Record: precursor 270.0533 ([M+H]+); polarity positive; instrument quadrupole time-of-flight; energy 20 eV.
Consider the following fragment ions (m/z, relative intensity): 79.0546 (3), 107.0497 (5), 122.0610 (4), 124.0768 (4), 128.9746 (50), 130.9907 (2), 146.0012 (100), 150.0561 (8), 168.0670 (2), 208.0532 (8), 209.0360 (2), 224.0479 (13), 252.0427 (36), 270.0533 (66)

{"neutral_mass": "269.0455", "fragments": "252.0427 C12H11ClNO3+, 224.0479 C11H11ClNO2+, 208.0532 C11H11ClNO+, 146.0012 C5H5ClNO2+, 128.9746 C5H2ClO2+", "formula": "C12H12ClNO4", "rdbe": "7", "smiles": "O=C(O)C1CC2CCC1N2C(=O)c1ccc(Cl)o1"}
